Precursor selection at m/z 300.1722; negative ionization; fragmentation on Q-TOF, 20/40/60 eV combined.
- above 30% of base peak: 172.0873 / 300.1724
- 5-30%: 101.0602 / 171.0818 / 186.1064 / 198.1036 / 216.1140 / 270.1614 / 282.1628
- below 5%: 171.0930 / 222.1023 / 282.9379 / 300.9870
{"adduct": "[M-H]-", "formula": "C17H23N3O2", "groups": "amide, alcohol, benzene ring, pyrazole", "smiles": "Cc1ccccc1-c1cc(NC(=O)CC(C)C)n(CCO)n1", "name": "N-[1-(2-hydroxyethyl)-3-(2-methylphenyl)-1H-pyrazol-5-yl]-3-methylbutanamide"}
